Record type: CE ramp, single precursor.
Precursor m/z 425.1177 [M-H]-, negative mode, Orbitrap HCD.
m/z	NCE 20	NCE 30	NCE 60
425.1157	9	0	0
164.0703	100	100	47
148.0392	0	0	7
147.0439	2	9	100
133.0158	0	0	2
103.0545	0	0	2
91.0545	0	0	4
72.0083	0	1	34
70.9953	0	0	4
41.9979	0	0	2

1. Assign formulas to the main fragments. 147.0439 C9H7O2-, 72.0083 C2H2NO2-
2. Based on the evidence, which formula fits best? C22H22N2O5S
3. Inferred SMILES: COc1cccc(-c2nc(CC(=O)NC(Cc3ccccc3)C(=O)O)cs2)c1OC
